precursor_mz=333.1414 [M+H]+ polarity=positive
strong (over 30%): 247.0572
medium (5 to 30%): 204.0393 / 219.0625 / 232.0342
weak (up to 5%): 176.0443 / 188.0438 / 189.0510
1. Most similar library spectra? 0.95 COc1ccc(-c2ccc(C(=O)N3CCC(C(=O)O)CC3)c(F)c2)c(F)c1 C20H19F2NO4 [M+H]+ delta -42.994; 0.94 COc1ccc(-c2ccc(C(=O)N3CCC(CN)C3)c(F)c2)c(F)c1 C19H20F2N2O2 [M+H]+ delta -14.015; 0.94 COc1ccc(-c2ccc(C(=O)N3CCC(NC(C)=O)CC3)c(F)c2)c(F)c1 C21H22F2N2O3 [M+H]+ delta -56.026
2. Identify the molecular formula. C18H18F2N2O2
3. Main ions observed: 247.0572 C14H9F2O2+; 232.0342 C13H6F2O2+; 219.0625 C13H9F2O+; 204.0393 C12H6F2O+; 176.0443 C11H6F2+
4. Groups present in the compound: amide, methoxy, primary amine, benzene ring, pyrrolidine, aryl fluoride
5. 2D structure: COc1ccc(-c2ccc(C(=O)N3CCC(N)C3)c(F)c2)c(F)c1
6. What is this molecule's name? 1-{2',3-difluoro-4'-methoxy-[1,1'-biphenyl]-4-carbonyl}pyrrolidin-3-amine
7. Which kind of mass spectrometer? Bruker timsTOF Pro 2
8. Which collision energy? 40 eV
9. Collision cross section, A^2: 180.2
